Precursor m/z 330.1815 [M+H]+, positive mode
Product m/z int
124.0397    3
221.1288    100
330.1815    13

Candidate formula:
C18H23N3O3
Fragment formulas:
221.1288 C12H17N2O2+
Enter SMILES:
Cc1cc(OCC2CCCN(C(=O)c3c(C)noc3C)C2)ccn1
MS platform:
Orbitrap ID-X
Which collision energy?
NCE 15
